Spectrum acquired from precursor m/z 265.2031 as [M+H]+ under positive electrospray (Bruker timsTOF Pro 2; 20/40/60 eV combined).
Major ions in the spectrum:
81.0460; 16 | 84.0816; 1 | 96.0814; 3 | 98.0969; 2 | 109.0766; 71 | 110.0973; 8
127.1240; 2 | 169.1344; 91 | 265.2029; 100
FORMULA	C14H24N4O
NAME	N-({1-[(1-ethyl-1H-imidazol-2-yl)methyl]piperidin-3-yl}methyl)acetamide
SMILES	CCn1ccnc1CN1CCCC(CNC(C)=O)C1
